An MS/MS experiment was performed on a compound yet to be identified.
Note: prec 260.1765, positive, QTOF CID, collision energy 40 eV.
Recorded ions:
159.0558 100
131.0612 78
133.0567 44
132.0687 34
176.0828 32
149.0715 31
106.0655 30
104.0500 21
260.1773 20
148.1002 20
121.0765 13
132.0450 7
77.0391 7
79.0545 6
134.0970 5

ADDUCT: [M+H]+
PRECURSOR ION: C15H22N3O+
FORMULA: C15H21N3O
SMILES: Cc1c(C(=O)NC(C)C(C)(C)C)ccc2cncn12
